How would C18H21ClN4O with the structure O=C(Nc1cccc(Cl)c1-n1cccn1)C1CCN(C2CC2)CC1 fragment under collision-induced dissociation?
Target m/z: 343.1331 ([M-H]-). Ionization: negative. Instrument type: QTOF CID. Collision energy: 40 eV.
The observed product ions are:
over 30%:
165.022	192.034
5 to 30%:
67.030	129.045	183.053	190.999	220.037	260.062	288.078	288.092	301.087	315.104
CCS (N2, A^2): 183.7
